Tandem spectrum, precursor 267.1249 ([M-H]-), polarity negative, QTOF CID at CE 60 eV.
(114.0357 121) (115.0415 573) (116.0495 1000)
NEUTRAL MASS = 268.1324
FORMULA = C15H16N4O
FRAGMENTS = 116.0495 C8H6N-; 115.0415 C8H5N-; 114.0357 C8H4N-
RDBE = 10
SMILES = CN(Cc1nccn1C)C(=O)c1cc2ccccc2[nH]1
